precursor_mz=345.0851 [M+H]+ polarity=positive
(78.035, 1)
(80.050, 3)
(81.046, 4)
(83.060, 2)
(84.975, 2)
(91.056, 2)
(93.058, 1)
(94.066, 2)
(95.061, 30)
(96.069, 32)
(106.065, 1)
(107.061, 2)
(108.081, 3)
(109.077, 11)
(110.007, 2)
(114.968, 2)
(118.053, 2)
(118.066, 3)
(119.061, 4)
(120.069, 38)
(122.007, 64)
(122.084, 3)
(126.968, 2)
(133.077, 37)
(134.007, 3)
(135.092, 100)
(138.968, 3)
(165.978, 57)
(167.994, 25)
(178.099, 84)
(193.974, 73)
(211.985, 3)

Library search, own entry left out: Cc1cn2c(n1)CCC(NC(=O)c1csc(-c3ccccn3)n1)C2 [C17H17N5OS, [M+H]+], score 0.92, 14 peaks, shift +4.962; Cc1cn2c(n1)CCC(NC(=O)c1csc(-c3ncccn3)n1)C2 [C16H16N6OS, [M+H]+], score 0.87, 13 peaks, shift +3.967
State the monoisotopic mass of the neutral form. 344.0766
Assigned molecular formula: C16H16N4OS2
Fragment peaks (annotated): 193.974 C8H4NOS2+; 178.099 C9H12N3O+; 135.092 C8H11N2+
Record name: N-{2-methyl-5H,6H,7H,8H-imidazo[1,2-a]pyridin-6-yl}-2-(thiophen-3-yl)-1,3-thiazole-4-carboxamide
Structure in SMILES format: Cc1cn2c(n1)CCC(NC(=O)c1csc(-c3ccsc3)n1)C2
Which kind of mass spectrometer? Bruker timsTOF Pro 2
Energy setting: 60 eV
CCS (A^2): 184.9
